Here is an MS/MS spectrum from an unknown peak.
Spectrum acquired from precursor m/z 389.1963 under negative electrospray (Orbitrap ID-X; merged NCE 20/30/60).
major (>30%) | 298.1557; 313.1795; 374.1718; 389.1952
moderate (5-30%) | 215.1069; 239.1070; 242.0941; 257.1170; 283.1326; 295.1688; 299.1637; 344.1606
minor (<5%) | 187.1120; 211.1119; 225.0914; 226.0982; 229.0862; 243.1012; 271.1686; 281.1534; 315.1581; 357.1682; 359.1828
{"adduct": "[M-H]-", "precursor_ion": "C22H29O6-", "fragments": "374.1718 C21H26O6-, 313.1795 C20H25O3-, 299.1637 C19H23O3-, 298.1557 C19H22O3-, 295.1688 C20H23O2-, 283.1326 C18H19O3-, 239.1070 C16H15O2-, 215.1069 C14H15O2-", "neutral_losses": "CH3 (a methyl radical) to 374.1718", "formula": "C22H30O6", "smiles": "COc1c(C(C)C)c(O)c(O)c2c1C(OC)C1OC(=O)C23CCCC(C)(C)C13", "name": "11,12-Dihydroxy-7,14-dimethoxy-8,11,13-abietatrien-20,6-olide", "reported_from": "Salvia rosmarinus, Salvia officinalis"}
